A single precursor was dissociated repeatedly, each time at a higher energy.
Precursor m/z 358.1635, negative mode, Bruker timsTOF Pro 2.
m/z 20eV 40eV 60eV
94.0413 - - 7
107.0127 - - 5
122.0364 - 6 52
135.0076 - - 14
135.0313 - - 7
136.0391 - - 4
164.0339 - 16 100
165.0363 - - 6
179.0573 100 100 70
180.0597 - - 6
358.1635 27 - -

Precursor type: [M-H]-. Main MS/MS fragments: 179.0573 C7H7N4O2-; 122.0364 C5H4N3O-. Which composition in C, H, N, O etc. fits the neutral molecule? C16H21N7O3. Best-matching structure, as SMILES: CC(C)n1nccc1NC(=O)CCn1cnc2c1c(=O)n(C)c(=O)n2C. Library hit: 3-(1,3-dimethyl-2,6-dioxo-2,3,6,7-tetrahydro-1H-purin-7-yl)-N-[1-(propan-2-yl)-1H-pyrazol-5-yl]propanamide.
